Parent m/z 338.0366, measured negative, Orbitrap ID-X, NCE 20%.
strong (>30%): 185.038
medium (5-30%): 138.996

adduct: [M-H]-
candidate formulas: C14H14ClN3O3S (-1.7 ppm), C13H11F5NO2P (-2.6 ppm), C8H14F4N3O3PS (+2.7 ppm), C14H11ClFN3O4 (+4.9 ppm); 57 CHNOPSFCl formulas within 5 ppm
formula: C14H14ClN3O3S
precursor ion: C14H13ClN3O3S-
smiles: CCOC(=O)c1sc(NC(=O)Nc2cccc(Cl)c2)nc1C
